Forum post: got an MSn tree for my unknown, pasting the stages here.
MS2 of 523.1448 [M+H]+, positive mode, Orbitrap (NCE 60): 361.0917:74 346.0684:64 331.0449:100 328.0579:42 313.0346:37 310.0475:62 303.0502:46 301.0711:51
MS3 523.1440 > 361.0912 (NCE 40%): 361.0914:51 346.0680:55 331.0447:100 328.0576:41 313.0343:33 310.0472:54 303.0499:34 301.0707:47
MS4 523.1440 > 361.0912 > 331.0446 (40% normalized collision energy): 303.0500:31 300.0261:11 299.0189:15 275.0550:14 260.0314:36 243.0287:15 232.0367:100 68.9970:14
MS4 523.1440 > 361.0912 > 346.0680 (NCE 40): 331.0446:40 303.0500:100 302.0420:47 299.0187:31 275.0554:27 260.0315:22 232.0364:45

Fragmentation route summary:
C24H27O13+ -(C6H10O5)-> C18H17O8+ -(C2H6)-> C16H11O8+
C24H27O13+ -(C6H10O5)-> C18H17O8+ -(CH3)-> C17H14O8+
{"formula": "C24H26O13", "name": "Iridin", "smiles": "COc1cc(-c2coc3cc(OC4OC(CO)C(O)C(O)C4O)c(OC)c(O)c3c2=O)cc(O)c1OC"}
